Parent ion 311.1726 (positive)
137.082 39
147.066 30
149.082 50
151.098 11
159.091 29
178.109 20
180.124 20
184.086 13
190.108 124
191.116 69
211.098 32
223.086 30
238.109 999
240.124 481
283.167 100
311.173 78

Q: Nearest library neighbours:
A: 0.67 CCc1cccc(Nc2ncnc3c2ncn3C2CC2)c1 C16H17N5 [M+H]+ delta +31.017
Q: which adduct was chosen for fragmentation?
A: [M+H]+
Q: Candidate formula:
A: C15H18N8
Q: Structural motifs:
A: tertiary amine; benzene ring; pyrimidine
Q: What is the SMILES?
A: CNc1ncc(-c2nnnn2-c2ccccc2)c(CN(C)C)n1
Q: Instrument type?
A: Orbitrap ID-X
Q: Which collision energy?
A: 20% (normalized)
